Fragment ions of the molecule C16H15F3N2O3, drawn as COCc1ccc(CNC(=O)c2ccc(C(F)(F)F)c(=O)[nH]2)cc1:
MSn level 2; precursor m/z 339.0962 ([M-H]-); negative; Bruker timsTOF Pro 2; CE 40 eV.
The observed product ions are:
# abundant
142.0112,162.0172
# less abundant
94.0105,114.0166
# low abundance
94.9939
Collision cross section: 184.2
